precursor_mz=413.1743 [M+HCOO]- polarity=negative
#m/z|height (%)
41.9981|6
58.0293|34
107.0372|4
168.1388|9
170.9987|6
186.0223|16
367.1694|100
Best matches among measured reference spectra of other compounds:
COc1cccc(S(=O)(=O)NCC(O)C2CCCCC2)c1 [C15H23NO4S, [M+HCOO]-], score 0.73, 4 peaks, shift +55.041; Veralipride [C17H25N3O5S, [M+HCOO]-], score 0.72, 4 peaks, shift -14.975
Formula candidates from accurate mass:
C18H28N2O4S (-2.4 ppm), C17H31F2O2PS (+2.9 ppm), C14H21F5N6 (+3.6 ppm), C18H25F5O2 (-3.7 ppm), C18H26ClFN4O (-4.9 ppm); 35 CHNOPSFCl formulas within 5 ppm
State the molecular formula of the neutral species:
C18H28N2O4S
Fragment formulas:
367.1694 C18H27N2O4S-; 186.0223 C7H8NO3S-; 58.0293 C2H4NO-
What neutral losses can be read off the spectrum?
CH2O2 (formic acid from the adduct) to 367.1694
Are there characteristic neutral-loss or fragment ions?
41.9981 = cyanate
Please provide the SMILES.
COc1ccc(S(=O)(=O)NCCC(=O)NC2CCCCCCC2)cc1
Which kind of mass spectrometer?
Orbitrap ID-X
Energy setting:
stepped or merged NCE 20/30/60
